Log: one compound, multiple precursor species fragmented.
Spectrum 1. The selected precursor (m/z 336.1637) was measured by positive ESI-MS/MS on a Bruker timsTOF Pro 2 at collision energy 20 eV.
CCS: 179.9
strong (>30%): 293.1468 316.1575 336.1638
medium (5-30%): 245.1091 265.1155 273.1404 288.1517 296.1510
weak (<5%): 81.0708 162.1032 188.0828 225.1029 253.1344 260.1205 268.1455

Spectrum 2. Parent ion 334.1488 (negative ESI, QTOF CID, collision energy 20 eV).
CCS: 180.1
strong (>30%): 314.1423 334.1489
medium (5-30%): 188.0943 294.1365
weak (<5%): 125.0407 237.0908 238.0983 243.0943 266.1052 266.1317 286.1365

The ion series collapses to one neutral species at 335.1564 from 336.1637 as [M+H]+, 335.1561 from 334.1488 as [M-H]-.
{"formula": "C16H19F2N5O", "fragments": "from the [M-H]- precursor, 314.1423 C16H17FN5O-; 294.1365 C16H16N5O-; 188.0943 C9H10N5-", "smiles": "CCn1nnnc1-c1cccc(NC(=O)CC2CCCC2(F)F)c1", "name": "2-(2,2-difluorocyclopentyl)-N-[3-(1-ethyl-1H-1,2,3,4-tetrazol-5-yl)phenyl]acetamide"}
